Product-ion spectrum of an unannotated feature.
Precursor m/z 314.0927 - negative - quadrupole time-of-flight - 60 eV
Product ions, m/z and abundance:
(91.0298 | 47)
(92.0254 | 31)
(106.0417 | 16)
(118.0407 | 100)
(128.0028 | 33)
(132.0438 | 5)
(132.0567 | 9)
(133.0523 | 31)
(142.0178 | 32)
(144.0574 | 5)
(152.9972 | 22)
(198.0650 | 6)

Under [M-H]-, neutral M equals 314.0927 + 1.0073 = 315.1000 Da.
50 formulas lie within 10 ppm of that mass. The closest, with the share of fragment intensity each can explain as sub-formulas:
C14H14ClN7 +0.2 ppm, 100%
C11H17N5O4S -0.5 ppm, 100%
C12H13N9S -4.7 ppm, 100%
C12H13N9S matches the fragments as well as C14H14ClN7; still, the formula is C14H14ClN7 (+0.2 ppm, RDBE 11).
Candidate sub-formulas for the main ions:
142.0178 C5H5ClN3-, loss of C9H8N4
133.0523 C6H5N4-, loss of C8H8ClN3
132.0567 C7H6N3-, loss of C7H7ClN4
132.0438 C6H4N4-, loss of C8H9ClN3
128.0028 C4H3ClN3-, loss of C10H10N4
118.0407 C6H4N3-, loss of C8H9ClN4
106.0417 C5H4N3-, loss of C9H9ClN4
92.0254 C4H2N3-, loss of C10H11ClN4
91.0298 C5H3N2-, loss of C9H10ClN5
Substructure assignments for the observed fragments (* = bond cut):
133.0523 *Nc1ccc2nccn2n1
132.0438 *Nc1ccc2nccn2n1
128.0028 *N(*)c1ncc(Cl)cn1
118.0407 *c1ccc2nccn2n1
With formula C14H14ClN7, the structure that explains the spectrum is Clc1cnc(N2CCC(Nc3ccc4nccn4n3)C2)nc1.
